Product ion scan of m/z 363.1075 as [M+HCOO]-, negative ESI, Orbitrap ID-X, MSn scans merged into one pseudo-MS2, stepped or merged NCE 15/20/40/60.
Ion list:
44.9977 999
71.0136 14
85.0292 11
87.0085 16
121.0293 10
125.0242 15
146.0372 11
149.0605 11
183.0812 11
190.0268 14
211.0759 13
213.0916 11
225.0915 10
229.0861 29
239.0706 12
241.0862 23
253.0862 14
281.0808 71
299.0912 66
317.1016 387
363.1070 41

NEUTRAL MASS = 318.1103
FORMULA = C17H18O6
RDBE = 9
SMILES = O=c1cc(CCc2ccccc2)oc2c1C(O)C(O)C(O)C2O
NAME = Agarotetrol
REPORTED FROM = Aquilaria sinensis, Aquilaria malaccensis
